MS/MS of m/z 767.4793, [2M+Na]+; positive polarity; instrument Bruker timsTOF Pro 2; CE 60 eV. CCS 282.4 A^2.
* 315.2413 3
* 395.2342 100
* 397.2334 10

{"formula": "C19H36N2O3S", "fragments": "315.2413 C18H32N2NaO+", "smiles": "C1(C)(C)CC(C)CC(CCNC(=O)NC2CCCC(S(C)(=O)=O)C2)C1"}
